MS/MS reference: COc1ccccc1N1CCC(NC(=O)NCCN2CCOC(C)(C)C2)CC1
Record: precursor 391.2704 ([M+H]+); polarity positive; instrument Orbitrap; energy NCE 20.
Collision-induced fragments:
| m/z | rel. int. | ion |
|---|---|---|
| 159.149 | 18 | C8H19N2O+ |
| 185.128 | 56 | C9H17N2O2+ |
| 207.149 | 20 | C12H19N2O+ |
| 233.128 | 100 | C13H17N2O2+ |
| 276.171 | 2 | C15H22N3O2+ |
| 391.270 | 16 | C21H35N4O3+ |
